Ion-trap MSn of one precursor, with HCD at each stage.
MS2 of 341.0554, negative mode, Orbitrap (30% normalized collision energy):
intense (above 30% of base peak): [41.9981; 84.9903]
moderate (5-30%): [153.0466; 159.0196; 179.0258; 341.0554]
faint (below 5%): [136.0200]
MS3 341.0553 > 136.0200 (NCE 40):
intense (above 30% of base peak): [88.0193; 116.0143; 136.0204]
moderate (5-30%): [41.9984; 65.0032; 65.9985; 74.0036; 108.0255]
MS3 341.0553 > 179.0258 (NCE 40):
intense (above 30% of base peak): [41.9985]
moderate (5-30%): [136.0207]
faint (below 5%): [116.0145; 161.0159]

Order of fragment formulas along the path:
C15H9F4N2O3- -(C8H6F3NO2)-> C7H3FNO-
C15H9F4N2O3- -(C7H5F3O)-> C8H4FN2O2-
- Adduct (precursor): [M-H]-
- So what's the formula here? C15H10F4N2O3
- In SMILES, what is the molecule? C(=O)(Nc1ccc(F)c(C(N)=O)c1)c1ccccc1OC(F)(F)F
- Give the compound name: 2-fluoro-5-[2-(trifluoromethoxy)benzamido]benzamide
